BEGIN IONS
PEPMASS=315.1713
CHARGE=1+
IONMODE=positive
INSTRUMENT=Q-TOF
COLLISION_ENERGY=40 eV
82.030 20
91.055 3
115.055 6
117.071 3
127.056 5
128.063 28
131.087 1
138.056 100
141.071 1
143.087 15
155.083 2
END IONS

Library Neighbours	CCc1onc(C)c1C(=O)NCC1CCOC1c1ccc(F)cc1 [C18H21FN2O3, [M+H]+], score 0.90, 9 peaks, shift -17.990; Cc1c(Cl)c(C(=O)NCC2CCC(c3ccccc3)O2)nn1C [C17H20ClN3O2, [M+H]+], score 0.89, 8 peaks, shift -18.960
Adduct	[M+H]+
Formula	C18H22N2O3
Precursor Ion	C18H23N2O3+
Smiles	CCc1onc(C)c1C(=O)NCC1CCOC1c1ccccc1
Name	5-ethyl-3-methyl-N-{[(2S,3R)-2-phenyloxolan-3-yl]methyl}-1,2-oxazole-4-carboxamide
